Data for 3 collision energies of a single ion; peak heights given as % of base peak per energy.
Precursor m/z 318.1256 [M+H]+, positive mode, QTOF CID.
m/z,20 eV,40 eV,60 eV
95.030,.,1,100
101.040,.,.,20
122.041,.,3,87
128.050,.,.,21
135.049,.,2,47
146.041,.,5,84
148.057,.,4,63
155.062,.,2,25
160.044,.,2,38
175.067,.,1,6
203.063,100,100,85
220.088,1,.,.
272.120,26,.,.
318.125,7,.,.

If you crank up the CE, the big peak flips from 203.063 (C11H8FN2O+) to 95.030 (C6H4F+).
Fragments	272.120 C15H15FN3O+; 203.063 C11H8FN2O+; 160.044 C9H5FN2+; 146.041 C9H5FN+; 95.030 C6H4F+
Formula	C16H16FN3O3
Name	2-cyclopropyl-2-{[1-(4-fluorophenyl)-4-methyl-1H-pyrazol-3-yl]formamido}acetic acid
Smiles	Cc1cn(-c2ccc(F)cc2)nc1C(=O)NC(C(=O)O)C1CC1
